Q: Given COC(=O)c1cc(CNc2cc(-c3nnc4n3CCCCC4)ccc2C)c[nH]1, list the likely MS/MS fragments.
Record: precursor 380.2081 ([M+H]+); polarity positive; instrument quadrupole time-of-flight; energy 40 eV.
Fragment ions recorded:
strong (>30%): 242.1530 348.1825 [C20H22N5O+]
medium (5-30%): 255.1607 [C15H19N4+]
weak (<5%): 106.0293 [C6H4NO+] 320.1874 [C19H22N5+] 380.2083 [C21H26N5O2+]
